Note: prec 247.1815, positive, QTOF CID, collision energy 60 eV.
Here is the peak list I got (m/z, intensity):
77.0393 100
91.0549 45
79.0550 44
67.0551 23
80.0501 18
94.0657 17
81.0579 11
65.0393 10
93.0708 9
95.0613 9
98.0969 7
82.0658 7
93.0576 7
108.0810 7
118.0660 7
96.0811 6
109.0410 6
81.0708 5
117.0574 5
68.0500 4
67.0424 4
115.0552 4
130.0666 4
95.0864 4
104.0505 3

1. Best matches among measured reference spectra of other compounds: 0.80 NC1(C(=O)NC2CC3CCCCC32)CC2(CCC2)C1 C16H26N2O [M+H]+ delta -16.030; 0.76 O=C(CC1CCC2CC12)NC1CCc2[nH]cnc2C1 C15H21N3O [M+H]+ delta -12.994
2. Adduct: [M+H]+
3. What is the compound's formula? C15H22N2O
4. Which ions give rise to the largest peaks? 91.0549 C7H7+, 80.0501 C5H6N+, 79.0550 C6H7+, 77.0393 C6H5+, 67.0551 C5H7+
5. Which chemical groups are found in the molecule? secondary amine
6. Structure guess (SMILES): CC(NCc1noc2c1CCCC2)C1CC12CC2
